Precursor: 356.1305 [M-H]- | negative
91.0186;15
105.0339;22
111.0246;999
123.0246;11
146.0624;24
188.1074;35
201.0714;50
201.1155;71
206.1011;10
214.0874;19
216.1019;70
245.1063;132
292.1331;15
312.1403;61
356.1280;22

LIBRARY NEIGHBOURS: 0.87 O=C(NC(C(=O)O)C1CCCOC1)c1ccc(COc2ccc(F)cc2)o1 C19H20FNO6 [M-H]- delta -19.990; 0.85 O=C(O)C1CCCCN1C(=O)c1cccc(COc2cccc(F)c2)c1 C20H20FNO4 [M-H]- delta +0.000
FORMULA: C20H20FNO4
FRAGMENTS: 312.1403 C19H19FNO2-; 216.1019 C13H14NO2-; 188.1074 C12H14NO-
RDBE: 11
SMILES: O=C(O)C1CCN(C(=O)c2cccc(COc3cccc(F)c3)c2)CC1
INSTRUMENT: Bruker timsTOF Pro 2
COLLISION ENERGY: 40 eV
CCS: 195.4
